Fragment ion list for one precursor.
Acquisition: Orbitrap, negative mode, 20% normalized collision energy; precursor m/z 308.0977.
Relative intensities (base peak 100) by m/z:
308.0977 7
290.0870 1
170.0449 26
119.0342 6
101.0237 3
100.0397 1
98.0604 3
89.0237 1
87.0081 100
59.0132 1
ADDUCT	[M-H]-
FORMULA	C11H19NO9
CLASS	Organic oxygen compounds > Organooxygen compounds > Carbohydrates and carbohydrate conjugates
NAME	N-acetylneuraminic acid
SMILES	CC(=O)NC1C(O)CC(O)(C(=O)O)OC1C(O)C(O)CO
REPORTED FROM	Homo sapiens
